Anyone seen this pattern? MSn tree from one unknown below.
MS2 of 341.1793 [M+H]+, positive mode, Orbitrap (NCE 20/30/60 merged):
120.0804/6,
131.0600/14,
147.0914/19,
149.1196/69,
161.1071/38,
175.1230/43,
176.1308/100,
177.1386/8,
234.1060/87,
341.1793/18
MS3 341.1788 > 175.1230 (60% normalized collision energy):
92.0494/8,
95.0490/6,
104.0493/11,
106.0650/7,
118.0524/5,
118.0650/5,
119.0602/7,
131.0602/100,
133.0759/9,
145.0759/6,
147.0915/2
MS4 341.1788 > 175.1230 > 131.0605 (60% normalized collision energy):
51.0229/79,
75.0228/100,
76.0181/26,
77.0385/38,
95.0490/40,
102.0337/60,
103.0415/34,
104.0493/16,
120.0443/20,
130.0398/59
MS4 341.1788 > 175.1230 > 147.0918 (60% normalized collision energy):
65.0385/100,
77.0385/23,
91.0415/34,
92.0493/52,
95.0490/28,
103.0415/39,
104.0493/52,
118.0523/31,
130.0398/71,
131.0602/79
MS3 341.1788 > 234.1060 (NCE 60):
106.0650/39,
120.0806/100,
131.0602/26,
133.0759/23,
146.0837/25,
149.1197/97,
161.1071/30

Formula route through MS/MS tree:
C19H25N4S+ -(C8H10N2S)-> C11H15N2+ -(C3H8)-> C8H7N2+
C19H25N4S+ -(C8H10N2S)-> C11H15N2+ -(C2H4)-> C9H11N2+
C19H25N4S+ -(C7H9N)-> C12H16N3S+
Question: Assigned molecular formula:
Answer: C19H24N4S
Question: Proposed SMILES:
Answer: CCN(CC)c1ccc(C=NNC(=S)Nc2cccc(C)c2)cc1
